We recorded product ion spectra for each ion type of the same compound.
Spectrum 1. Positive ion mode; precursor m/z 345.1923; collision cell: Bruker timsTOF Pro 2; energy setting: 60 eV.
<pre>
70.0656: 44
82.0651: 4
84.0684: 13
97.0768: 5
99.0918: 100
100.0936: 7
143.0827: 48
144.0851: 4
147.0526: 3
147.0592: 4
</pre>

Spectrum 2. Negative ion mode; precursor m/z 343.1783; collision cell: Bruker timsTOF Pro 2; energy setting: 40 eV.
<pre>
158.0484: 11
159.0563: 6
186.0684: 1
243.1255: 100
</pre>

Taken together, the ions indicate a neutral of 344.1850 from 345.1923 as [M+H]+, 344.1856 from 343.1783 as [M-H]-.
formula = C18H24N4O3
fragments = from the [M-H]- precursor, 243.1255 C13H15N4O-, 159.0563 C9H7N2O-, 158.0484 C9H6N2O-
smiles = CC(C)(C)OC(=O)N1CCN(Cc2nc3ccccc3c(=O)[nH]2)CC1
name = tert-butyl 4-[(4-oxo-3,4-dihydroquinazolin-2-yl)methyl]piperazine-1-carboxylate
